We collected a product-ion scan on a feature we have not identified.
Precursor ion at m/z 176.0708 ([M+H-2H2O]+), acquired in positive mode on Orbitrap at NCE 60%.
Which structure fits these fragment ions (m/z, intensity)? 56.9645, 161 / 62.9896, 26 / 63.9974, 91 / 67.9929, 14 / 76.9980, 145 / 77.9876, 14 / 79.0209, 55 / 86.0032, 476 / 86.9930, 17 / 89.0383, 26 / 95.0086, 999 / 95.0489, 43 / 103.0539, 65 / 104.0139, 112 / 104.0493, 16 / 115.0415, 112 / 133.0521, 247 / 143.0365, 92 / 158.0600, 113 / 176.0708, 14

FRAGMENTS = 158.0600 C10H8NO+; 133.0521 C8H7NO+; 115.0415 C8H5N+
NEUTRAL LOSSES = H2O (water) to 158.0600
FORMULA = C10H13NO4
RDBE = 5
GROUPS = carboxylic acid, alcohol, pyridine
SMILES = Cc1cccc(=O)n1CC(C)(O)C(=O)O
